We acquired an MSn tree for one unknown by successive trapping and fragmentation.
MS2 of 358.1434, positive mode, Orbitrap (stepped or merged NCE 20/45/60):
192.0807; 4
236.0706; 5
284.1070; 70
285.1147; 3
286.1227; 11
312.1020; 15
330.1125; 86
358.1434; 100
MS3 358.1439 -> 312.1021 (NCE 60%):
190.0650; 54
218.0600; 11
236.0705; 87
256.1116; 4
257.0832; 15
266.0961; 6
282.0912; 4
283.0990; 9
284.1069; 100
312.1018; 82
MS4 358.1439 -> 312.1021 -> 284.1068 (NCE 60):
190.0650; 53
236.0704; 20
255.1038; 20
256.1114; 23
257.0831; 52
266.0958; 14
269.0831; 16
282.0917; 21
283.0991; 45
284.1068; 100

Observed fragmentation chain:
C23H20NO3+ -(C2H6O)-> C21H14NO2+ -(CO)-> C20H14NO+
Anyone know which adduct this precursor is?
[M+H]+
What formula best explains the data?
C23H19NO3
Any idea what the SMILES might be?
CCOC(=O)Cc1cc(-c2ccccc2O)nc2ccc3ccccc3c12
